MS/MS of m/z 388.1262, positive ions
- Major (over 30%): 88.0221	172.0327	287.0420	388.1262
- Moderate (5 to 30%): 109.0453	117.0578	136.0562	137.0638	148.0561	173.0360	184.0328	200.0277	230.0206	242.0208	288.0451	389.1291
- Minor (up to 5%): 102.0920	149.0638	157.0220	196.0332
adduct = [M+H]+
neutral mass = 387.1184
formula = C17H23ClFN3O2S
fragments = 287.0420 C12H13ClFN2OS+; 172.0327 C8H8ClFN+; 88.0221 C3H6NS+
diagnostic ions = 109.0453 = fluorobenzyl
smiles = CC1CN(C(CNC(=O)C2CSCN2)c2c(F)cccc2Cl)CCO1
instrument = Bruker timsTOF Pro 2
collision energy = stepped 20/40/60 eV
ccs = 184.6
